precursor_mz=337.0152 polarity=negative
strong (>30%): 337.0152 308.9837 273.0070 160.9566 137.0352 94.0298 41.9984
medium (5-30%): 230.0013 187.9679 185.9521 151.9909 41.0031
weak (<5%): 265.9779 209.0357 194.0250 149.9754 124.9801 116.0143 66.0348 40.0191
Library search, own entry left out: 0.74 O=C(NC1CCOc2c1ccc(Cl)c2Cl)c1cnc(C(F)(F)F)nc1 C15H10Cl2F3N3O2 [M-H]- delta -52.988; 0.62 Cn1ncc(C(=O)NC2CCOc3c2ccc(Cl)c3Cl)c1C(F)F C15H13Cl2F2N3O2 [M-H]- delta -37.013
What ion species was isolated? [M-H]-
So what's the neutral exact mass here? 338.0225
Formula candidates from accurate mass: C15H12Cl2N2O3 (-0.1 ppm), C14H4ClFN8 (-2.0 ppm), C8H13F3N2O5S2 (+2.0 ppm), C19H11FOS2 (-3.1 ppm), C9H12ClF4N2O3P (+4.3 ppm); 65 CHNOPSFCl formulas within 5 ppm
What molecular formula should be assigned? C15H12Cl2N2O3
Which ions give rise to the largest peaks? 308.9837 C13H7Cl2N2O3-; 273.0070 C13H6ClN2O3-; 160.9566 C6H3Cl2O-; 94.0298 C5H4NO-; 41.9984 CNO-
Substructure-indicative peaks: 41.9984 = cyanate
double_bond_equivalents: 10
Compound: N-(7,8-dichloro-3,4-dihydro-2H-1-benzopyran-4-yl)-6-oxo-1,6-dihydropyridine-2-carboxamide
Deduced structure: O=C(NC1CCOc2c1ccc(Cl)c2Cl)c1cccc(=O)[nH]1
Instrument: Orbitrap ID-X, MSn scans merged into one pseudo-MS2
CE: NCE 20/30/40/60 merged
